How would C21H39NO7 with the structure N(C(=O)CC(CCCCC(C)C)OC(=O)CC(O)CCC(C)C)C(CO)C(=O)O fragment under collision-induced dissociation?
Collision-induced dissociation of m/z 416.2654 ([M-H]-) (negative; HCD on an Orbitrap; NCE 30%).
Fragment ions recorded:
**abundant** 159.1028 [C8H15O3-]	226.1443 [C12H20NO3-]	256.1545 [C13H22NO4-]
**less abundant** 59.0138 [C2H3O2-]	74.0247 [C2H4NO2-]	104.0354 [C3H6NO3-]	194.1548 [C12H20NO-]	242.1391 [C12H20NO4-]
